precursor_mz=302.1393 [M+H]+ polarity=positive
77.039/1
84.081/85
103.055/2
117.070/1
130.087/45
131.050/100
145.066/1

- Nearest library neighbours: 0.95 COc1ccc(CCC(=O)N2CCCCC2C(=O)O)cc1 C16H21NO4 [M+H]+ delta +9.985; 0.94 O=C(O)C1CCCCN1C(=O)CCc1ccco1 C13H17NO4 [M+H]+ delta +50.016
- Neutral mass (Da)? 301.1314
- Molecular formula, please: C17H19NO4
- Can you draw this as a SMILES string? O=C(O)C1CCCCN1C(=O)CCc1cc2ccccc2o1
- MS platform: Bruker timsTOF Pro 2
- Collision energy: 40 eV
- CCS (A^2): 170.2
